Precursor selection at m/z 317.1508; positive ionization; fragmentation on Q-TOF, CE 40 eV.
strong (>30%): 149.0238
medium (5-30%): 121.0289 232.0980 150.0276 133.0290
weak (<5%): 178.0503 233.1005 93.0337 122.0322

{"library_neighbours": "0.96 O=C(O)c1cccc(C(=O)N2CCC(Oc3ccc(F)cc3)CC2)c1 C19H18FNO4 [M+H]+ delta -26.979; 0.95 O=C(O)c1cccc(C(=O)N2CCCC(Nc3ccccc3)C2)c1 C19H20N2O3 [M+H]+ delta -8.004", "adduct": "[M+H]+", "candidate_formulas": "C11H26Cl2N4O2 (+0.8 ppm), C20H19F3 (-1.1 ppm), C17H20N2O4 (+3.8 ppm), C12H26F2N2OS2 (-6.1 ppm), C22H20O2 (-8.9 ppm); 46 CHNOPSFCl formulas within 10 ppm", "formula": "C17H20N2O4", "precursor_ion": "C17H21N2O4+", "smiles": "O=C(O)c1cccc(C(=O)N2CCC(NC(=O)C3CC3)CC2)c1"}
